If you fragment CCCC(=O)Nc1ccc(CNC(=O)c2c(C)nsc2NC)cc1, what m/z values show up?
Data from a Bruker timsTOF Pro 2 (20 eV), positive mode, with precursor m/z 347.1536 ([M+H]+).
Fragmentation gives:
# Tall (over 30%)
106.066 [C7H8N+]; 155.028 [C6H7N2OS+]; 176.108 [C11H14NO+]
# Medium (5 to 30%)
172.054 [C6H10N3OS+]; 239.058; 347.153 [C17H23N4O2S+]
# Short (up to 5%)
93.071 [C7H9+]; 157.024; 184.054 [C7H10N3OS+]; 241.056 [C12H9N4S+]
Ion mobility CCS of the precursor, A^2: 186.5
